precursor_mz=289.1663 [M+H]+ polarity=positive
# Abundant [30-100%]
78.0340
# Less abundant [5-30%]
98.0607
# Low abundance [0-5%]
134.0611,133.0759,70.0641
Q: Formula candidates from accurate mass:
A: C15H20N4O2 (+1.4 ppm), C14H25ClN2O2 (-5.0 ppm), C9H22F2N4O4 (-6.6 ppm); 15 CHNOPSFCl formulas within 10 ppm
Q: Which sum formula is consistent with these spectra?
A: C15H20N4O2
Q: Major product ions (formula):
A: 98.0607 C5H8NO+; 78.0340 C5H4N+
Q: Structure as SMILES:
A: O=C(c1ccccn1)N1CCN(C(=O)N2CCCC2)CC1
Q: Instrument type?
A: Bruker timsTOF Pro 2
Q: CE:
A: 60 eV
Q: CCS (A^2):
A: 163.3
